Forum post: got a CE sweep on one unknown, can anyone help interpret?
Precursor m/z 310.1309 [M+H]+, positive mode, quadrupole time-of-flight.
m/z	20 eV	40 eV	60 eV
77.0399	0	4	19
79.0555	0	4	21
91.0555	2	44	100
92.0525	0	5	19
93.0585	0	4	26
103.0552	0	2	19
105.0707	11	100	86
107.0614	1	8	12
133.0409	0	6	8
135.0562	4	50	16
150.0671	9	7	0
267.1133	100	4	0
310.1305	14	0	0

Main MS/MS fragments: 105.0707 C8H9+; 103.0552 C8H7+; 93.0585 C6H7N+; 91.0555 C7H7+; 79.0555 C6H7+; 77.0399 C6H5+. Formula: C16H15N5O2. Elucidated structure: O=C(CCc1ccccc1)Nc1ccc(-n2nn[nH]c2=O)cc1. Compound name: N-[4-(5-oxo-4,5-dihydro-1H-1,2,3,4-tetrazol-1-yl)phenyl]-3-phenylpropanamide.
